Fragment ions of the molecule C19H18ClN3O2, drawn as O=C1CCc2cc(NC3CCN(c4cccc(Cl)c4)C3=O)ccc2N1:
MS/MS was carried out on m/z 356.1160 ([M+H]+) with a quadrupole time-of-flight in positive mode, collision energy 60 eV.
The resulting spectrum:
{105.0450, 4} {106.0657, 13} {107.0732, 35} {111.0003, 4} {116.0496, 6} {117.0578, 3} {118.0654, 3} {119.0608, 12} {120.0685, 18} {132.0687, 3}
{133.0764, 100} {134.0840, 81} {140.0266, 14} {145.0767, 9} {161.0718, 9} {162.0791, 76} {189.1025, 6}
CCS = 194.3
